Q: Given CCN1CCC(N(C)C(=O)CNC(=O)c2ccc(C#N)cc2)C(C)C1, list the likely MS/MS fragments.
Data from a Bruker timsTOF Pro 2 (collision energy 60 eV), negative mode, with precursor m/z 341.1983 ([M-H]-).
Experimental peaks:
strong (>30%): 102.0356
medium (5-30%): 141.0466 114.0350
weak (<5%): 141.0435 115.0323
Collision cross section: 185.2
